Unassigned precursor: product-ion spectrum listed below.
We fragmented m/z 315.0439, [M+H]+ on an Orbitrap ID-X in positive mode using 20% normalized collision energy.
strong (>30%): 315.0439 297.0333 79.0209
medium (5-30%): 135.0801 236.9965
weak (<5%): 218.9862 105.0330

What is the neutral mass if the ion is [M+H]+? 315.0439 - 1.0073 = 314.0366 Da.
Exam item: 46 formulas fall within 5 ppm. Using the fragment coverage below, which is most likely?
C7H12ClFN6O3S +0.7 ppm, 100%
C8H16ClN4O3PS -1.0 ppm, 100%
C10H13F3N2O2S2 -1.4 ppm, 97%
C15H10N2O4S +1.6 ppm, 97%
C12H11FN2O5S -2.1 ppm, 97%
Tie-break: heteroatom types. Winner C15H10N2O4S (+1.6 ppm, RDBE 12); runner-up C7H12ClFN6O3S needs more element kinds.
Assigned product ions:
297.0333 C15H9N2O3S+, loss of water (H2O)
236.9965 C9H5N2O4S+, loss of benzene (C6H6)
218.9862 C9H3N2O3S+, loss of C6H8O
Classification: Organic oxygen compounds > Organooxygen compounds > Carbonyl compounds
Assigned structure Nc1c(C(=O)c2ccccc2)sc2[nH]c(=O)c(C(=O)O)cc12; molecular formula C15H10N2O4S.
